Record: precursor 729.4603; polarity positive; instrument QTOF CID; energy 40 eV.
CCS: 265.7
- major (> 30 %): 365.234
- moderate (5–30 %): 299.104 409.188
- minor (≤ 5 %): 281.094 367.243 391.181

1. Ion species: [2M+H]+
2. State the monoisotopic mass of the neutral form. 364.2263
3. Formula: C22H28N4O
4. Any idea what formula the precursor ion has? C44H57N8O2+
5. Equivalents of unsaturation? 11
6. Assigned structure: CCc1cccc2c(C3CCN(C(=O)CCc4cncn4C)CC3)c[nH]c12
7. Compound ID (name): 1-[4-(7-ethyl-1H-indol-3-yl)piperidin-1-yl]-3-(1-methyl-1H-imidazol-5-yl)propan-1-one
